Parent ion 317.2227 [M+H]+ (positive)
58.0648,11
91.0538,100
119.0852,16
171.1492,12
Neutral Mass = 316.2151
Formula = C19H28N2O2
Fragments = 171.1492 C9H19N2O+; 119.0852 C9H11+; 91.0538 C7H7+; 58.0648 C3H8N+
Rdbe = 7
Smiles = CCC(C(=O)N1CCCN(C2CCOC2)CC1)c1ccccc1
Name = 1-[4-(oxolan-3-yl)-1,4-diazepan-1-yl]-2-phenylbutan-1-one
Instrument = Orbitrap ID-X
Collision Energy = NCE 60
